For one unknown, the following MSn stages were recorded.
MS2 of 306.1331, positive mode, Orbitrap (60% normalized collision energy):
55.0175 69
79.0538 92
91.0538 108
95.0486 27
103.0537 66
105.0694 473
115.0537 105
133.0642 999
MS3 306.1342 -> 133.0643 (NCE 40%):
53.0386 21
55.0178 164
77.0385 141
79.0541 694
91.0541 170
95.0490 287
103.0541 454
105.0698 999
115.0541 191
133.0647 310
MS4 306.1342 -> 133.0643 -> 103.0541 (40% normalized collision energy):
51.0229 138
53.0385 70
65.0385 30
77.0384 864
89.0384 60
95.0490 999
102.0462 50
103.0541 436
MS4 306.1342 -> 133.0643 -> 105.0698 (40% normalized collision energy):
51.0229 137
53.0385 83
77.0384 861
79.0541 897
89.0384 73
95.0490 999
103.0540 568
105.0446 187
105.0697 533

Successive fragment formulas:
C16H20NO5+ -(C7H11NO4)-> C9H9O+ -(CH2O)-> C8H7+
C16H20NO5+ -(C7H11NO4)-> C9H9O+ -(CO)-> C8H9+
Ionized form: [M+H]+
Elemental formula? C16H19NO5
Assigned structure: C1(CC(=O)O)COCCN1C(=O)C1OCCc2ccccc21
